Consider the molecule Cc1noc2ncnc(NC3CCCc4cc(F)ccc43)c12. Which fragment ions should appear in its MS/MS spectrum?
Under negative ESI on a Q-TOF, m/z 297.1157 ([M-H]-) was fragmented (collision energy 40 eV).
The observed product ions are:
227.0980:2 186.0726:2 149.0465:65 148.0390:100 147.0313:15 134.0230:3 122.0359:35 121.0401:5 106.0408:39 94.0407:9 90.0101:2 78.0349:2
Collision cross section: 169.2
